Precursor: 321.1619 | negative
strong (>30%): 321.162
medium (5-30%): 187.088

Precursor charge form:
[M-H]-
Candidate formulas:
C12H24ClFN6O (+2.4 ppm), C10H23FN8OS (-2.4 ppm), C20H22N2O2 (+3.3 ppm); 14 CHNOPSFCl formulas within 5 ppm
Formula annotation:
C20H22N2O2
Assign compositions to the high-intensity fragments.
187.088 C11H11N2O-
Present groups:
amide, benzene ring, indole
Which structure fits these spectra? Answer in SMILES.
CCOc1ccc(CNC(=O)CCc2cccc3[nH]ccc23)cc1
Can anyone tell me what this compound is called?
N-[(4-ETHOXYPHENYL)METHYL]-3-(1H-INDOL-4-YL)PROPANAMIDE
MS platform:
Orbitrap ID-X
Which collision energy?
20% (normalized)
